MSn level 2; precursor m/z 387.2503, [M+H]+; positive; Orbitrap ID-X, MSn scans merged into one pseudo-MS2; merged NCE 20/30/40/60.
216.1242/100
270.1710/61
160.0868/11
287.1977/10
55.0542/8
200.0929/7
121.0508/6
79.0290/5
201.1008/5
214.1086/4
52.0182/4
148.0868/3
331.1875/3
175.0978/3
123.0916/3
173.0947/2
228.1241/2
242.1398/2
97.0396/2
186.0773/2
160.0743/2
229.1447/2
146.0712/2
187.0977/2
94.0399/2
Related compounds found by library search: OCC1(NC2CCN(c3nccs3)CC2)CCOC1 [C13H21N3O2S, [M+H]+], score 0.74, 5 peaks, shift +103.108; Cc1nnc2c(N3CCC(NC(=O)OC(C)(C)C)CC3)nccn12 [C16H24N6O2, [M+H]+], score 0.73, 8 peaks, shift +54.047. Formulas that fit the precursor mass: C20H30N6O2 (0.0 ppm), C11H32FN10O2P (-0.3 ppm), C20H38N2OS2 (+1.2 ppm), C15H33F3N6S (-2.4 ppm), C17H36F2N2O3S (+4.0 ppm); 20 CHNOPSFCl formulas within 5 ppm. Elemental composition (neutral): C20H30N6O2. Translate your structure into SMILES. C(C)(C)(C)OC(=O)NC1CCN(c2nccnc2-n2nc(C)c(C)c2C)CC1.
